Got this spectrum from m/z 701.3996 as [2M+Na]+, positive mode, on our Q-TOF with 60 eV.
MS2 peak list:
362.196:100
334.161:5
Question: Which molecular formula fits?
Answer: C19H25N5O
Question: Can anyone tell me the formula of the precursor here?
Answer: C38H50N10NaO2+
Question: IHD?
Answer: 10
